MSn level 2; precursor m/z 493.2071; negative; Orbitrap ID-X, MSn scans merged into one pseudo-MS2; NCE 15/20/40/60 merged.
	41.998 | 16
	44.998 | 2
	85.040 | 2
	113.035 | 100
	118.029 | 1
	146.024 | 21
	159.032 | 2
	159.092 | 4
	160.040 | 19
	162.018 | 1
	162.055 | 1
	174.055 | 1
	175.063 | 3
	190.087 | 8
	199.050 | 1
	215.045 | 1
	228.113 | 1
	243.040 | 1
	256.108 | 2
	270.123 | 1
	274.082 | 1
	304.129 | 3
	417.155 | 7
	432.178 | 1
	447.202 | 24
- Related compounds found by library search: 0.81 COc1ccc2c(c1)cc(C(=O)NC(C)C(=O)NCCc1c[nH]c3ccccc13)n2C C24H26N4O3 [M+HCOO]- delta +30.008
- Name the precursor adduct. [M+HCOO]-
- Formula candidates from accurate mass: C12H33ClN10O4S (-1.5 ppm), C17H32N6O6S (-3.4 ppm), C22H32ClF3N2O2 (-3.4 ppm), C25H28N4O4 (-4.8 ppm); 85 CHNOPSFCl formulas within 5 ppm
- Neutral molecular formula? C25H28N4O4
- Any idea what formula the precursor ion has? C26H29N4O6-
- For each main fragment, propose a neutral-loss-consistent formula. 447.202 C25H27N4O4-, 417.155 C23H21N4O4-, 190.087 C11H12NO2-, 113.035 C4H5N2O2-, 41.998 CNO-
- Suggested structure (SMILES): COc1ccc(OC)c2c1cc(C(=O)NC(C)C(=O)NCCc1c[nH]c3ccccc13)n2C
